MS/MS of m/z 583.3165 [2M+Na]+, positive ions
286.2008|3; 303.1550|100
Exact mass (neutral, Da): 280.1648
Assigned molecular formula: C12H20N6O2
How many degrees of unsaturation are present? 6
MS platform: Bruker timsTOF Pro 2
Which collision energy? 20 eV
Collision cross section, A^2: 231.8
